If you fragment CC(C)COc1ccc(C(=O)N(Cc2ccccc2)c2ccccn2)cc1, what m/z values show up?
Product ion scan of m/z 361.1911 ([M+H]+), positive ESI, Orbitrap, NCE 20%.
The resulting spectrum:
S [over 30%] at m/z 91.0538; 361.1904; 121.0392; 177.0906.
M [5 to 30%] at m/z 266.1535; 253.1328; 121.0281.
